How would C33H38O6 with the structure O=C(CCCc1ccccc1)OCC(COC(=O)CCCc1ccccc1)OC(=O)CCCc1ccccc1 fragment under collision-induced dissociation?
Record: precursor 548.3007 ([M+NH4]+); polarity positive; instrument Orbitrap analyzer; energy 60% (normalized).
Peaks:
ABUNDANT (> 30 %):
91.0541 [C7H7+] 129.0699 [C10H9+] 147.0805 [C10H11O+]
LESS ABUNDANT (5–30 %):
119.0853 [C9H11+]
LOW ABUNDANCE (≤ 5 %):
105.0697 [C8H9+] 117.0698 [C9H9+] 128.0619 [C10H8+]
